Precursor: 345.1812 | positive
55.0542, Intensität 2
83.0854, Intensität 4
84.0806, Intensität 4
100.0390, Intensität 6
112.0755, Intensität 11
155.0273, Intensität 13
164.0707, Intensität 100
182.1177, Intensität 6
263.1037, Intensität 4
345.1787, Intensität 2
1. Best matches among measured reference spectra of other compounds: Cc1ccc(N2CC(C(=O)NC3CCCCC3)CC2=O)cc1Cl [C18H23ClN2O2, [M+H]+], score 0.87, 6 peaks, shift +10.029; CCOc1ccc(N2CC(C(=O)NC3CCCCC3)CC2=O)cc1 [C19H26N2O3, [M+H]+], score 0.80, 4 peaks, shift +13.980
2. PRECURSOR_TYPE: [M+H]+
3. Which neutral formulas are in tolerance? C19H24N2O4 (+0.9 ppm), C9H22F2N8O4 (+2.1 ppm), C15H31F2O2PS (-3.3 ppm), C14H25ClN6O2 (+3.4 ppm); 27 CHNOPSFCl formulas within 5 ppm
4. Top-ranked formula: C19H24N2O4
5. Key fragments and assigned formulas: 164.0707 C9H10NO2+; 112.0755 C6H10NO+; 100.0390 C4H6NO2+
6. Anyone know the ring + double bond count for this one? 9
7. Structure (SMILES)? CC(NC(=O)C1CC(=O)N(c2ccc3c(c2)OCCO3)C1)C1CCC1
8. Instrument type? Orbitrap ID-X
9. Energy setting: NCE 30%
